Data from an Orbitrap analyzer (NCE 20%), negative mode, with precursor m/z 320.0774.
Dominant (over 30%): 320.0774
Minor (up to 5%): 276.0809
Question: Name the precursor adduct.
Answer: [M-H]-
Question: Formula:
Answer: C13H17F2NO4S
Question: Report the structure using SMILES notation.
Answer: Cc1cc(S(=O)(=O)NC(=O)C2CCCC(F)(F)C2)c(C)o1
